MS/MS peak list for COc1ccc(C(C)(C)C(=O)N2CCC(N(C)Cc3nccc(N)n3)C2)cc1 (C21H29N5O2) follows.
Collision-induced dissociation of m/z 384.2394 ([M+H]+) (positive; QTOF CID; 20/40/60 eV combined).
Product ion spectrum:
+++ (over 30%): 149.097 [C10H13O+]; 384.240 [C21H30N5O2+]; 121.065 [C8H9O+] | ++ (5 to 30%): 109.065 [C7H9O+]; 139.099 [C6H11N4+]; 91.054 [C7H7+]; 110.097 [C7H12N+] | + (up to 5%): 246.149 [C15H20NO2+]; 96.056 [C4H6N3+]; 356.207 [C19H26N5O2+]; 208.157 [C10H18N5+]; 94.041 [C4H4N3+]
CCS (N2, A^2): 191.4
